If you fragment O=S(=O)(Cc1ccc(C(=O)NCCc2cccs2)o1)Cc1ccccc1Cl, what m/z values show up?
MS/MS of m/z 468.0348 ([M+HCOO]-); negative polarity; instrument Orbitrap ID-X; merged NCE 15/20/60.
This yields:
63.9618 64 O2S-
110.0240 20
125.0157 999 C7H6Cl-
188.9781 426 C7H6ClO2S-
212.0717 21
386.0520 35 C19H16NO4S2-
422.0286 390 C19H17ClNO4S2-
